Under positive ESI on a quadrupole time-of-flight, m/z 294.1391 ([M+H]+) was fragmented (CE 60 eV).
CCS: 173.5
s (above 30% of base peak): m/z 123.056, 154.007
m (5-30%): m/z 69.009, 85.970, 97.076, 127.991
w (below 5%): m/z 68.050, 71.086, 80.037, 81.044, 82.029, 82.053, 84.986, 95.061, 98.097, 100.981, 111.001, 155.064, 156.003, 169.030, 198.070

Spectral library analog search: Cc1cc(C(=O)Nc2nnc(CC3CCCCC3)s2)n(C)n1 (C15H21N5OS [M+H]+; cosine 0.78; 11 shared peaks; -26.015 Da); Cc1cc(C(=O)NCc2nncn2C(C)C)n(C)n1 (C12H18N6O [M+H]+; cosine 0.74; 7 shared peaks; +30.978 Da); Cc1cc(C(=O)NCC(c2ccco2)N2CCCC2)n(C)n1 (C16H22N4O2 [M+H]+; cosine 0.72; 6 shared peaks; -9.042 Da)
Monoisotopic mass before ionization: 293.1310
Elemental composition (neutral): C13H19N5OS
Precursor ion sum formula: C13H20N5OS+
In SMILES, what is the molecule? CCC(CC)c1nnc(NC(=O)c2cc(C)nn2C)s1
